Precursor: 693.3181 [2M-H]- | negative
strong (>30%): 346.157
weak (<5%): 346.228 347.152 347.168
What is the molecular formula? C21H21N3O2. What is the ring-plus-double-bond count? 13. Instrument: Bruker timsTOF Pro 2. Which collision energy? 20 eV. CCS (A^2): 261.7.
